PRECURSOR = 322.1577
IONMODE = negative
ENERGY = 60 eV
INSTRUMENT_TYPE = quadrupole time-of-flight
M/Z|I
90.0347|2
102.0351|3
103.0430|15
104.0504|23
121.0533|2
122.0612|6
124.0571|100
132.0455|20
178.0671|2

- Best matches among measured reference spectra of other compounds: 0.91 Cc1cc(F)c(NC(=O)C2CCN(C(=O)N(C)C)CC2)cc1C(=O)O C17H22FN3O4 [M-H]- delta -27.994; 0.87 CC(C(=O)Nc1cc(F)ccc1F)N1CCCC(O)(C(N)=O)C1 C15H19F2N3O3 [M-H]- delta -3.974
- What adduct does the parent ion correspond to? [M-H]-
- If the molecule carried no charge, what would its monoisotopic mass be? 323.1645
- Formula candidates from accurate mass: C16H22FN3O3 (+1.4 ppm), C10H23FN7O2P (+4.6 ppm), C16H25ClF3N (+6.9 ppm); 28 CHNOPSFCl formulas within 10 ppm
- Which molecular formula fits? C16H22FN3O3
- Key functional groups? amide, alcohol, tertiary amine, benzene ring, piperidine, aryl fluoride
- Putative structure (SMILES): c1(C)ccc(NC(=O)C(C)N2CCCC(O)(C(N)=O)C2)c(F)c1
